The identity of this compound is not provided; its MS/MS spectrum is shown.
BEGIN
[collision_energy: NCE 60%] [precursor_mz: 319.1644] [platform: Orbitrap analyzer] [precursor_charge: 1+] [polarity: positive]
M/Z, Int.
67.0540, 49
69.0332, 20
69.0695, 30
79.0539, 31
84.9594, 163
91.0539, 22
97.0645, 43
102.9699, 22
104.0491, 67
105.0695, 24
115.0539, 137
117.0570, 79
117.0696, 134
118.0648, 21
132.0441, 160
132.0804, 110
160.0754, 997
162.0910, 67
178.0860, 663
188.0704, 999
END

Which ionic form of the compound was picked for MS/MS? [M+H]+. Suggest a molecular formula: C17H22N2O4. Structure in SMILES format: O=C(NC1(CO)CCOCC1)c1cccc(N2CCCC2=O)c1.
